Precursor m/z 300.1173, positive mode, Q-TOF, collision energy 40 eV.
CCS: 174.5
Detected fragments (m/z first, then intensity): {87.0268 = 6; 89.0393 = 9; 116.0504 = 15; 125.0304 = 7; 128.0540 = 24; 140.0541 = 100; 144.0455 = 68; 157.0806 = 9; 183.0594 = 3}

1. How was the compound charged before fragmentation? [M+H]+
2. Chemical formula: C16H17N3OS
3. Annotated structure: CCc1cnc(CCNC(=O)c2cc3ccccc3[nH]2)s1
4. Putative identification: N-[2-(5-ethyl-1,3-thiazol-2-yl)ethyl]-1H-indole-2-carboxamide
